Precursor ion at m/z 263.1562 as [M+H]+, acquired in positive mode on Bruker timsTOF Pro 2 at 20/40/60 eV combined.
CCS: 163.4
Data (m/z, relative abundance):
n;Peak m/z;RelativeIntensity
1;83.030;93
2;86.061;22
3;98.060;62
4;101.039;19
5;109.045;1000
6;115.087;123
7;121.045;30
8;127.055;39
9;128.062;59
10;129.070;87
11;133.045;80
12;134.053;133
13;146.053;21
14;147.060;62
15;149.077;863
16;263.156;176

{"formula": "C15H19FN2O", "smiles": "NC(=O)C1CCN(CC2CC2c2ccc(F)cc2)C1"}
